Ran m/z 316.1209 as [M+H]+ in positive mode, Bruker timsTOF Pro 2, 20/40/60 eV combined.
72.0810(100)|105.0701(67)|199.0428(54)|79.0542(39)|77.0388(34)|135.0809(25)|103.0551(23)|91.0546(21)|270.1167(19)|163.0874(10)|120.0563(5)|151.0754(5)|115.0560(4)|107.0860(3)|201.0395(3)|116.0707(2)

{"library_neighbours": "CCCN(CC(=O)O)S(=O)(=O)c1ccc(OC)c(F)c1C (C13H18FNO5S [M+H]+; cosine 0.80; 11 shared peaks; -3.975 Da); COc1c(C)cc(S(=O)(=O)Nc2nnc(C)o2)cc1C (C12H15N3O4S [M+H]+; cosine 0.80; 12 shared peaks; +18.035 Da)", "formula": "C14H21NO5S", "precursor_ion": "C14H22NO5S+", "fragments": "199.0428 C9H11O3S+; 135.0809 C9H11O+; 105.0701 C8H9+; 77.0388 C6H5+; 72.0810 C4H10N+", "diagnostic_ions": "77.0388 = phenyl", "rdbe": "5", "smiles": "S(=O)(=O)(c1cc(C)c(OC)c(C)c1)N(CC)C(C)C(=O)O"}
